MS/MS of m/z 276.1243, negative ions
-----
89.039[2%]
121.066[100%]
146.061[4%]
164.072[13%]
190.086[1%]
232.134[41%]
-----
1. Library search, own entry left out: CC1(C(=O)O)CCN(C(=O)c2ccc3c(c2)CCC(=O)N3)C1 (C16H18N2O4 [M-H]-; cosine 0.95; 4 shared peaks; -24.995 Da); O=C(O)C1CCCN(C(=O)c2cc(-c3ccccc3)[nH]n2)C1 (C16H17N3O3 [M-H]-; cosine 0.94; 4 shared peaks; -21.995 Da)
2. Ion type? [M-H]-
3. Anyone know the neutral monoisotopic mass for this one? 277.1314
4. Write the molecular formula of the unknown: C15H19NO4
5. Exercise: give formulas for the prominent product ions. 232.134 C14H18NO2-; 164.072 C9H10NO2-; 146.061 C9H8NO-; 121.066 C8H9O-
6. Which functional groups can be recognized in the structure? carboxylic acid; amide; methoxy; benzene ring; piperidine
7. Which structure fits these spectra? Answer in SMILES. COCc1ccc(C(=O)N2CCCC(C(=O)O)C2)cc1
8. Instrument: Bruker timsTOF Pro 2
9. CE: 40 eV
10. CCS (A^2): 172.2
